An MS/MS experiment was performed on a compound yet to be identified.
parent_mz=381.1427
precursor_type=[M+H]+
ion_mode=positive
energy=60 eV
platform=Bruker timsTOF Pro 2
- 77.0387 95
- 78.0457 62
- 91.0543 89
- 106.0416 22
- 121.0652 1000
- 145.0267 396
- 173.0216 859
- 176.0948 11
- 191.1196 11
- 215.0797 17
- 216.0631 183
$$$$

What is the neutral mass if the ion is [M+H]+? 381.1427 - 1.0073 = 380.1354 Da.
Mass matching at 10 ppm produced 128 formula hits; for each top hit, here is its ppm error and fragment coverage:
C14H17FN8O4 -0.7 ppm, 100%
C16H20F4N2O4 -1.3 ppm, 100%
C19H19F3N2O3 +1.7 ppm, 100%
C17H16N8O3 +2.3 ppm, 100%
The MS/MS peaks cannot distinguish C19H19F3N2O3 from C17H16N8O3. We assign C19H19F3N2O3 (+1.7 ppm error, RDBE 10).
Peak-by-peak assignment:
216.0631 C10H9F3NO+, loss of C9H11NO2
173.0216 C8H4F3O+, loss of C11H16N2O2
145.0267 C7H4F3+, loss of C12H16N2O3
121.0652 C8H9O+, loss of C11H11F3N2O2; methoxybenzyl
77.0387 C6H5+, loss of C13H15F3N2O3; phenyl
Q: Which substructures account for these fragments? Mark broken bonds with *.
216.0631 *CCNC(=O)c1ccc(C(F)(F)F)cc1
173.0216 *C(=O)c1ccc(C(F)(F)F)cc1
145.0267 *c1ccc(C(F)(F)F)cc1
121.0652 *Cc1ccc(OC)cc1
What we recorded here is 2-(4-methoxyphenyl)-N-(2-{[4-(trifluoromethyl)phenyl]formamido}ethyl)acetamide, with formula C19H19F3N2O3 and SMILES COc1ccc(CC(=O)NCCNC(=O)c2ccc(C(F)(F)F)cc2)cc1.
